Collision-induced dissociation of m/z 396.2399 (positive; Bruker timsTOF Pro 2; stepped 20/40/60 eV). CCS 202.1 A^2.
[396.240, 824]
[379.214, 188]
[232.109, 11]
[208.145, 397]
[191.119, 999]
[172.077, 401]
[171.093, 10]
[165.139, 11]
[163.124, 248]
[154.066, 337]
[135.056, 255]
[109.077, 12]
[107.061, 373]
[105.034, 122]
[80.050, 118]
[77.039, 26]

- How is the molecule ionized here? [M+H]+
- Formula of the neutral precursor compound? C22H29N5O2
- Annotated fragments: 208.145 C11H18N3O+, 191.119 C11H15N2O+, 172.077 C11H10NO+, 154.066 C11H8N+, 107.061 C6H7N2+
- Are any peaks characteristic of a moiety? 105.034 = benzoyl, 77.039 = phenyl
- Rings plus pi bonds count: 11
- Annotation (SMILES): C(=O)(NC1CCN(c2ccccc2C(N)=O)C1)c1cnn(CC(C)C)c1C1CC1
- Chemical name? N-[1-(2-carbamoylphenyl)pyrrolidin-3-yl]-5-cyclopropyl-1-(2-methylpropyl)-1H-pyrazole-4-carboxamide
